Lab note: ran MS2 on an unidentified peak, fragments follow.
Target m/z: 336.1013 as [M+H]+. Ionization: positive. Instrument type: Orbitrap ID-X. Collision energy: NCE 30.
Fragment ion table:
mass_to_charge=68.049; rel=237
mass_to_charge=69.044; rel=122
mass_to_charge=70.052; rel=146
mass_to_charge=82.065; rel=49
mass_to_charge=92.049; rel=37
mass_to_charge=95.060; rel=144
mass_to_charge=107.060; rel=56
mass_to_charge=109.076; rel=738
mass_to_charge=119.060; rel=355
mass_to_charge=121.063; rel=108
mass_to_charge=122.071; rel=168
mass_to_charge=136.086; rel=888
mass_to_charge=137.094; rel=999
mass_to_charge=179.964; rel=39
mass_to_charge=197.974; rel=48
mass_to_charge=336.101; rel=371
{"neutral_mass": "335.0940", "fragments": "137.094 C7H11N3+; 136.086 C7H10N3+; 122.071 C6H8N3+; 119.060 C7H7N2+; 109.076 C6H9N2+", "formula": "C15H17N3O4S", "rdbe": "9", "groups": "carboxylic acid, aniline nitrogen, sulfonamide, benzene ring, pyrazole", "smiles": "Cn1cc(NS(=O)(=O)c2ccc(CC(=O)O)cc2)c(C2CC2)n1"}
